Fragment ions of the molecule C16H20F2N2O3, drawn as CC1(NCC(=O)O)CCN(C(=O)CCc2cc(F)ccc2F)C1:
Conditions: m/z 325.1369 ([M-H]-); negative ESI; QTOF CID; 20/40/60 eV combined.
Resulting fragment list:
325.137 99
167.030 3
164.052 6
162.037 3
157.099 100
139.036 2
113.021 7
93.014 4
